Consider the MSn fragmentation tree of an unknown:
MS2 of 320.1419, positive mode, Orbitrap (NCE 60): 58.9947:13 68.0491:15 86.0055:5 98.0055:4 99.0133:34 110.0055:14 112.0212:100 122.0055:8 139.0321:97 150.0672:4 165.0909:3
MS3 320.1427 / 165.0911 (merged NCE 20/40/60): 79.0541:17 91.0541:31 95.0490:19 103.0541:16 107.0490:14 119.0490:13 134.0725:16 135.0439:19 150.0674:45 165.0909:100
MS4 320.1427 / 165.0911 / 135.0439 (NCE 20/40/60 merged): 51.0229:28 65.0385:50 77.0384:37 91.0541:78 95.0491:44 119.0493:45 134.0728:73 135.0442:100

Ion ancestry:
C16H22N3O2S+, minus C6H9N3S gives C10H13O2+, minus C2H6 gives C8H7O2+
State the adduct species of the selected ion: [M+H]+
From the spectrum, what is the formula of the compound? C16H21N3O2S
2D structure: COc1ccc(CCNCc2cnc(SC)nc2)cc1OC
